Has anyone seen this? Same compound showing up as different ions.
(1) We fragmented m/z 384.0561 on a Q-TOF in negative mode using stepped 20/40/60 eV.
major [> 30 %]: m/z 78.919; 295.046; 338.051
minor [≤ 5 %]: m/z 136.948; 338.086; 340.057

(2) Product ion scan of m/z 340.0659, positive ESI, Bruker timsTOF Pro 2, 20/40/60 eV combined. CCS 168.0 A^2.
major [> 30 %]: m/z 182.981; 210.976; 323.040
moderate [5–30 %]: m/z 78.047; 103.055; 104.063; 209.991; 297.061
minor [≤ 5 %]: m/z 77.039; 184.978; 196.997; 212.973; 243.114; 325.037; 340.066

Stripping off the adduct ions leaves 339.0579 from 384.0561 as [M+HCOO]-; 339.0586 from 340.0659 as [M+H]+.
Question: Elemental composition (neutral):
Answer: C14H18BrN3O2
Question: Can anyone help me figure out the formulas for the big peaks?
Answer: from the [M+H]+ precursor, 323.040 C14H16BrN2O2+; 210.976 C9H8BrO+; 209.991 C9H9BrN+; 182.981 C8H8Br+; 104.063 C8H8+
Question: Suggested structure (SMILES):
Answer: Cc1cc(C)c(Br)c(C(=O)NC2CCN(C(N)=O)C2)c1
